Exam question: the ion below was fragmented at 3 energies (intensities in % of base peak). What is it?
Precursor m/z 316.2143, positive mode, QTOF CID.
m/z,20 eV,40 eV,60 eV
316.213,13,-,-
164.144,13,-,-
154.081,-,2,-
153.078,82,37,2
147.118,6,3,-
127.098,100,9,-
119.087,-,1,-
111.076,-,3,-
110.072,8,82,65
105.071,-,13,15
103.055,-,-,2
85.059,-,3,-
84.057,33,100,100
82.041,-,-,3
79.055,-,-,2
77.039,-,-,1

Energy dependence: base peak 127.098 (C5H11N4+) at low CE -> 84.057 (C3H6N3+) at high CE.
Which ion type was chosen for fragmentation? [M+H]+
Note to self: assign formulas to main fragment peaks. 164.144 C11H18N+, 153.078 C6H9N4O+, 127.098 C5H11N4+, 110.072 C5H8N3+, 84.057 C3H6N3+
State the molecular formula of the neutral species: C17H25N5O
Top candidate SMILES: Cc1cccc(C(C)(C)CNC(=O)NC(C)c2nncn2C)c1
